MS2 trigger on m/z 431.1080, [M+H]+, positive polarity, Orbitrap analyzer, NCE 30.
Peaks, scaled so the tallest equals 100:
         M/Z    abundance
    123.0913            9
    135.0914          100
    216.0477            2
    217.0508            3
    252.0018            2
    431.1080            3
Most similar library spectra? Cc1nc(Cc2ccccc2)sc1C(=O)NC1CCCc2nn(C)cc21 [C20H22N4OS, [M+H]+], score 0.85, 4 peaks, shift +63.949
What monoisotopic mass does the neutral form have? 430.1004
Best-fit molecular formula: C20H23BrN4O2
Major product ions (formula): 135.0914 C8H11N2+, 123.0913 C7H11N2+
Notes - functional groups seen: amide; benzene ring; pyrrolidine; imidazole; aryl bromide
Annotation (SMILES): O=C(NCc1cnc2n1CCCC2)C1CCCN1C(=O)c1ccc(Br)cc1
